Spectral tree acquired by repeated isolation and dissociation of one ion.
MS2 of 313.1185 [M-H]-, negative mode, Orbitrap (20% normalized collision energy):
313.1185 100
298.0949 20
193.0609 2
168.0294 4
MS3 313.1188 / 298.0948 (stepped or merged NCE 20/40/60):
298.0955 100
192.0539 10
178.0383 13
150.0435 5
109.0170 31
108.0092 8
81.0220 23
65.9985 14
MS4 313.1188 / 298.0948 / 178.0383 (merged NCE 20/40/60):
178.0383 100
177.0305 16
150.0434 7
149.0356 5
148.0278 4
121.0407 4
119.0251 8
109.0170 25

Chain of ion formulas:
C17H17N2O4-, minus CH3 gives C16H14N2O4-, minus C8H8O gives C8H6N2O3-
formula: C17H18N2O4
smiles: c1cccc(C2CN(C(=O)c3cc(=O)c(OC)c[nH]3)CCO2)c1
